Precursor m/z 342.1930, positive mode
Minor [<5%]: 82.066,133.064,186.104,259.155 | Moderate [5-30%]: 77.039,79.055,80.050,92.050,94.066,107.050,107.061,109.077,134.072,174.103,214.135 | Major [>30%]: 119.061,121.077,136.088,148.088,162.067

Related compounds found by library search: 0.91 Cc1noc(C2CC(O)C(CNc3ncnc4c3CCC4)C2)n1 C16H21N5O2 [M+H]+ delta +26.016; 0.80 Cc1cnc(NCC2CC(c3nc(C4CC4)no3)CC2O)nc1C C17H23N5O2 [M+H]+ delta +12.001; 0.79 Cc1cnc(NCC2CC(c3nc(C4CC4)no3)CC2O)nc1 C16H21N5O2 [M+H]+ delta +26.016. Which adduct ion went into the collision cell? [M+H]+. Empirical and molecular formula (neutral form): C18H23N5O2. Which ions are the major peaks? 148.088 C8H10N3+, 136.088 C7H10N3+, 121.077 C7H9N2+. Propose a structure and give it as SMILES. OC1CC(c2nc(C3CC3)no2)CC1CNc1ncnc2c1CCC2. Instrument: Bruker timsTOF Pro 2. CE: 60 eV. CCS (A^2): 193.3.
